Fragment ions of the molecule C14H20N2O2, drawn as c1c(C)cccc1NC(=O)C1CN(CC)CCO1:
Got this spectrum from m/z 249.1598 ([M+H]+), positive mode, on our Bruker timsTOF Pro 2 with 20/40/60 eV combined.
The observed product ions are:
- s (>30%): 114.0921, 249.1606
- m (5-30%): 84.0818, 86.0973
- w (<5%): 91.0553
